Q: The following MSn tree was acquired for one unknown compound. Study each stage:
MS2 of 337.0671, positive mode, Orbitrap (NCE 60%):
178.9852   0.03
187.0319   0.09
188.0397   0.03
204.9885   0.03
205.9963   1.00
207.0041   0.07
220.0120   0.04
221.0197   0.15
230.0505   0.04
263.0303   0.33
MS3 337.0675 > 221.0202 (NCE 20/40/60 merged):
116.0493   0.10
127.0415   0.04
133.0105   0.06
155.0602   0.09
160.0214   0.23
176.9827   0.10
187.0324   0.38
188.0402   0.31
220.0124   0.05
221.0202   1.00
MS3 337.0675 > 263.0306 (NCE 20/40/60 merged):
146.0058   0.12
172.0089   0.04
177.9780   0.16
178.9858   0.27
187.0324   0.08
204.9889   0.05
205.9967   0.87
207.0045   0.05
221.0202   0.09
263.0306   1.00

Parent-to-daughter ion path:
C15H17N2O3S2+ -(C5H8O3)-> C10H9N2S2+
C15H17N2O3S2+ -(C3H6O2)-> C12H11N2OS2+
Q: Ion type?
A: [M+H]+
Q: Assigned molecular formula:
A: C15H16N2O3S2
Q: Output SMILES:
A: CCOC(=O)C1CCc2sc3ncnc(SCC(C)=O)c3c21
